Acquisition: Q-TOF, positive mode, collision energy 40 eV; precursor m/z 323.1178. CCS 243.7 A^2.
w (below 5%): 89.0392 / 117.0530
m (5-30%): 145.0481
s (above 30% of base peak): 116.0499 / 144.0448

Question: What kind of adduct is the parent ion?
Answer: [M+H]+
Question: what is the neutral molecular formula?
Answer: C14H18N4O3S
Question: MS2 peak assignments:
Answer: 144.0448 C9H6NO+; 116.0499 C8H6N+
Question: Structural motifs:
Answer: amide; sulfonamide; benzene ring; indole; piperazine
Question: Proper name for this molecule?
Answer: 4-(1H-indole-7-carbonyl)-N-methylpiperazine-1-sulfonamide
Question: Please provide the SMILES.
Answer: CNS(=O)(=O)N1CCN(C(=O)c2cccc3cc[nH]c23)CC1
